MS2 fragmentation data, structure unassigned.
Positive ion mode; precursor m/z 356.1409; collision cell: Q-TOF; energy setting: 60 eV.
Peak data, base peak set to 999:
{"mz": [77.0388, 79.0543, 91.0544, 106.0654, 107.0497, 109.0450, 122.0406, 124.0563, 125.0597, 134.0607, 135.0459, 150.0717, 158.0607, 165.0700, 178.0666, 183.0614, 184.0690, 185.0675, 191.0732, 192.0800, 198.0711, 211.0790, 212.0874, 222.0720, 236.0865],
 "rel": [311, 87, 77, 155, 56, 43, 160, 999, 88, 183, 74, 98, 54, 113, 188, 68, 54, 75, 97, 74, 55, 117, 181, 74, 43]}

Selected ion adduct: [M+H]+. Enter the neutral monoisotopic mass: 355.1332. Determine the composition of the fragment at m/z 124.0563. C7H7FN+. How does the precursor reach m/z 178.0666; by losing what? C9H10N2O2. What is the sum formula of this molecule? C19H18FN3O3. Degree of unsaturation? 12. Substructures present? amide, lactam, benzene ring, aryl fluoride. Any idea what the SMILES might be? NC(=O)c1cccc(CNC(=O)C2CC(=O)N(c3ccccc3F)C2)c1. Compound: N-[(3-carbamoylphenyl)methyl]-1-(2-fluorophenyl)-5-oxopyrrolidine-3-carboxamide.
